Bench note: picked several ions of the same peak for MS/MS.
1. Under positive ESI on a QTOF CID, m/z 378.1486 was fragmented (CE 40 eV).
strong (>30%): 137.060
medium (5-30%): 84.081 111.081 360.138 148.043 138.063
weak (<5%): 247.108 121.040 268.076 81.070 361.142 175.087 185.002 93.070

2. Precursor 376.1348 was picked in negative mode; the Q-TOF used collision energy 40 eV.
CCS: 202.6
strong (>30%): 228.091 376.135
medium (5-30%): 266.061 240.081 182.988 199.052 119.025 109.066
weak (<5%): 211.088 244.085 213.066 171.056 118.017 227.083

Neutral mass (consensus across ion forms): 377.1413 from 378.1486 as [M+H]+; 377.1421 from 376.1348 as [M-H]-
1. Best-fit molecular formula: C18H23N3O4S
2. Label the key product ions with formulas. from the [M-H]- precursor, 266.061 C11H12N3O3S-; 240.081 C10H14N3O2S-; 228.091 C13H12N2O2-; 199.052 C11H7N2O2-; 182.988 C6H3N2O3S-
3. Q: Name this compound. 5-ethyl-4-methyl-N-[5-(piperidine-1-sulfonyl)pyridin-2-yl]furan-2-carboxamide
4. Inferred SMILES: CCc1oc(C(=O)Nc2ccc(S(=O)(=O)N3CCCCC3)cn2)cc1C
